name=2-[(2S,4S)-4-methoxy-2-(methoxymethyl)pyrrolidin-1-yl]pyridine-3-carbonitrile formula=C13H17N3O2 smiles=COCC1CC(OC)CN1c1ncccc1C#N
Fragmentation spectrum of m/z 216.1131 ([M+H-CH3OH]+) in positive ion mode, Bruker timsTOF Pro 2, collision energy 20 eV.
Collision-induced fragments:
71.050 / 3 C4H7O+; 97.065 / 9 C6H9O+; 144.056 / 28 C8H6N3+; 168.068 / 3 C11H8N2+; 175.075 / 5 C9H9N3O+; 183.079 / 6 C11H9N3+; 184.087 / 47 C11H10N3+; 216.114 / 100 C12H14N3O+
